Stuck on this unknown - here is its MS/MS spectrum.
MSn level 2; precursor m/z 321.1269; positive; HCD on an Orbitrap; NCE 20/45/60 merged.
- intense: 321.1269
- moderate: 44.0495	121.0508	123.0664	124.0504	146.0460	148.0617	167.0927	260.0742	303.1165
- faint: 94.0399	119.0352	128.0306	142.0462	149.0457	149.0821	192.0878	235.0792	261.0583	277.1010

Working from [M+H]+: M = 321.1269 - 1.0073 = 320.1196 Da.
Mass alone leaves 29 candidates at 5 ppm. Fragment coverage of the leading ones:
C14H14F2N6O -0.3 ppm, 100%
C9H20N8OS2 -1.6 ppm, 86%
C10H21N6O2PS +3.7 ppm, 90%
C11H15F3N6O2 -3.9 ppm, 93%
Fragment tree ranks C14H14F2N6O first (-0.3 ppm, RDBE 10).
Formulas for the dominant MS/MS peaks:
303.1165 C14H13F2N6+, loss of water (H2O)
277.1010 C12H11F2N6+, loss of C2H4O
260.0742 C12H8F2N5+, loss of C2H7NO
148.0617 C6H6N5+, loss of C8H9F2NO
146.0460 C6H4N5+, loss of C8H11F2NO
44.0495 C2H6N+, loss of C12H9F2N5O
Structural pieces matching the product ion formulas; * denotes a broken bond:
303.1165 *CCNc1nc(Nc2ccc(F)c(F)c2)nc2c1cnn2C
277.1010 *Nc1nc(Nc2ccc(F)c(F)c2)nc2c1cnn2C
260.0742 *c1nc(Nc2ccc(F)c(F)c2)nc2c1cnn2C
What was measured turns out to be Cn1ncc2c(NCCO)nc(Nc3ccc(F)c(F)c3)nc21, i.e. C14H14F2N6O.
